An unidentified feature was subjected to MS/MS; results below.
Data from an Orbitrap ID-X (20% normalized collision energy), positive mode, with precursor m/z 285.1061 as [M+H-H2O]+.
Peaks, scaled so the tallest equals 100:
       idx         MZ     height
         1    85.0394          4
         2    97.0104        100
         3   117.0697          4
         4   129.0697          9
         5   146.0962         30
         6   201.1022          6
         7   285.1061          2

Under [M+H-H2O]+, neutral M equals 285.1061 + 17.0033 = 302.1094 Da.
Formula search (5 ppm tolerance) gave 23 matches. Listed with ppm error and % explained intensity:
C7H20FN6O2PS +1.3 ppm, 100%
C16H18N2O2S +1.6 ppm, 100%
C13H19FN2O3S -2.2 ppm, 100%
Rather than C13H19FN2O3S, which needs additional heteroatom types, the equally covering C16H18N2O2S is selected (+1.6 ppm, RDBE 9).
Fragment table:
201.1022 C12H13N2O+, loss of C4H4S
146.0962 C10H12N+, loss of C6H5NOS
129.0697 C10H9+, loss of C6H8N2OS
117.0697 C9H9+, loss of C7H8N2OS
97.0104 C5H5S+, loss of C11H12N2O
Which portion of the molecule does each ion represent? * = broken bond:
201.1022 *CNC(=O)NCC1(*)CCc2ccccc21
146.0962 *NCC1(*)CCc2ccccc21
129.0697 *CC1(*)CCc2ccccc21
117.0697 *C1(*)CCc2ccccc21
Note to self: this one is O=C(NCc1cccs1)NCC1(O)CCc2ccccc21, C16H18N2O2S.
